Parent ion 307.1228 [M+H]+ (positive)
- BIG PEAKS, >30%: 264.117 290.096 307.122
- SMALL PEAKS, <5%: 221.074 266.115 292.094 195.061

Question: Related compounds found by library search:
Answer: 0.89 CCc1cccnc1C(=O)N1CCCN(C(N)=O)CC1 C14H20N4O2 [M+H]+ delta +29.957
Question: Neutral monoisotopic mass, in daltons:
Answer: 306.1150
Question: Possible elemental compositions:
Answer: C15H24Cl2O2 (+0.6 ppm), C8H17F3N4O5 (+1.4 ppm), C14H18N4O2S (+1.6 ppm), C8H20F2N4O4S (-5.9 ppm), C21H19Cl (-6.5 ppm); 42 CHNOPSFCl formulas within 10 ppm
Question: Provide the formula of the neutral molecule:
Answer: C14H18N4O2S
Question: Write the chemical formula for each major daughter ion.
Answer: 290.096 C14H16N3O2S+, 264.117 C13H18N3OS+, 221.074 C11H13N2OS+
Question: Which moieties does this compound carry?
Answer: urea, benzene ring, piperazine, thiazole
Question: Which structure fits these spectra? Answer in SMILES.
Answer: C1CN(c2nc3ccc(OCC)cc3s2)CCN1C(N)=O
Question: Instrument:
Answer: Bruker timsTOF Pro 2
Question: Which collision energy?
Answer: 20 eV
Question: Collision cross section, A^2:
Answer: 173.1
